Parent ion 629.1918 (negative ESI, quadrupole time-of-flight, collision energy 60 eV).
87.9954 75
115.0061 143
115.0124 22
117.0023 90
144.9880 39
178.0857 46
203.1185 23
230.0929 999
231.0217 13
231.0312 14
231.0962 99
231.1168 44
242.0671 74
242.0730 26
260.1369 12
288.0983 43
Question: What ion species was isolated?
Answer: [2M-H]-
Question: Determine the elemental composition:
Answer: C13H18ClN3O4
Question: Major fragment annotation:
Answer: 230.0929 C12H12N3O2-, 115.0061 C4H4ClN2-
Question: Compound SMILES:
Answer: Cn1ncc(Cl)c1C(=O)N(CCC(=O)O)CC1CCCO1
